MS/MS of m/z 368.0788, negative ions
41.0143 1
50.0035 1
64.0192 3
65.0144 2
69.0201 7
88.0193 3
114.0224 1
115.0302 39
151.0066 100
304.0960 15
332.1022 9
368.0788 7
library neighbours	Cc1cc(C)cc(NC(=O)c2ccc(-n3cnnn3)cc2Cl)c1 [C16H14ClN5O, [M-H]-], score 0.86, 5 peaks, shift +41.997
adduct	[M+Cl]-
formula	C14H16ClN7O
neutral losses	ClH (hydrogen chloride) to 332.1022
groups	amide, benzene ring, imidazole, aryl chloride
smiles	O=C(CCCn1cnnn1)NCCn1cnc2cc(Cl)ccc21
instrument	Orbitrap ID-X, MSn scans merged into one pseudo-MS2
collision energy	merged NCE 20/30/40/60
